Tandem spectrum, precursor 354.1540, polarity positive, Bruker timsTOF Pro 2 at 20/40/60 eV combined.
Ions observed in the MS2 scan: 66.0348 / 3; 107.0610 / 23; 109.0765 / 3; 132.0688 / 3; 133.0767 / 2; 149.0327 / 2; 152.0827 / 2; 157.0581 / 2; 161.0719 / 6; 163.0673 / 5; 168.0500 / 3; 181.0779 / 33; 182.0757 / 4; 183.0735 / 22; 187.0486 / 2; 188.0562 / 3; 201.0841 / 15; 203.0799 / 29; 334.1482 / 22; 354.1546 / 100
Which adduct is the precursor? [M+H]+
What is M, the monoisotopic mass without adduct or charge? 353.1463
Parent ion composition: C16H19F3N5O+
Note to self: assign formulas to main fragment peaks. 334.1482 C16H18F2N5O+, 203.0799 C9H10F3N2+, 161.0719 C9H9N2O+
Neutral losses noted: FH (hydrogen fluoride) to 334.1482
Elemental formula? C16H18F3N5O
Note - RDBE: 9
Substructure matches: amide; piperidine; imidazole; pyrimidine; trifluoromethyl
What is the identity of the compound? 2,4-dimethyl-6-{3-[5-(trifluoromethyl)-1H-imidazol-2-yl]piperidine-1-carbonyl}pyrimidine
Structure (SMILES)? FC(F)(F)c1cnc(C2CCCN(C(=O)c3cc(C)nc(C)n3)C2)[nH]1
